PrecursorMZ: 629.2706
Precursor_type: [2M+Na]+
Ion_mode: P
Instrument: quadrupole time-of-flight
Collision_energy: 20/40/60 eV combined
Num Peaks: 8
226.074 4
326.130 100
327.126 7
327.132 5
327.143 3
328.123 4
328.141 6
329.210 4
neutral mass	303.1405
formula	C16H21N3OS
precursor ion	C32H42N6NaO2S2+
fragments	326.130 C16H21N3NaOS+
